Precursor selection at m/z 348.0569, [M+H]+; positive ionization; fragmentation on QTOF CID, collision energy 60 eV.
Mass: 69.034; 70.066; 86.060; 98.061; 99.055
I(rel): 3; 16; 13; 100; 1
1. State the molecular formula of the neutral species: C16H14ClN3O2S
2. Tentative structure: O=C1CCCN1CCc1nc(-c2sc3ccccc3c2Cl)no1
3. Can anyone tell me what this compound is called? 1-{2-[3-(3-chloro-1-benzothiophen-2-yl)-1,2,4-oxadiazol-5-yl]ethyl}pyrrolidin-2-one
